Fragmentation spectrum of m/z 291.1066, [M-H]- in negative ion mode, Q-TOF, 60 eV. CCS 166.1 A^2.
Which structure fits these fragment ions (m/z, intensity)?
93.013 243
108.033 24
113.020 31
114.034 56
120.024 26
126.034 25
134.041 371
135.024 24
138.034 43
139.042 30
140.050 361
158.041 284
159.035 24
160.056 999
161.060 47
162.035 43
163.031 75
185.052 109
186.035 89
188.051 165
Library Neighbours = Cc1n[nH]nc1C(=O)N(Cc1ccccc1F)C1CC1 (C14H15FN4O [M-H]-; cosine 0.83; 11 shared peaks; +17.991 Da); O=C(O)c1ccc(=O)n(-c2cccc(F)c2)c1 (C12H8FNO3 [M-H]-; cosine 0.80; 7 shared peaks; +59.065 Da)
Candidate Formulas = C14H14F2N4O (+1.1 ppm), C13H19ClF2N2O (-5.2 ppm), C10H21N4O2PS (+5.5 ppm); 31 CHNOPSFCl formulas within 10 ppm
Formula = C14H14F2N4O
Groups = amide, benzene ring, aryl fluoride
Name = N-cyclopropyl-N-[(2,4-difluorophenyl)methyl]-5-methyl-2H-1,2,3-triazole-4-carboxamide
Smiles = Cc1n[nH]nc1C(=O)N(Cc1ccc(F)cc1F)C1CC1
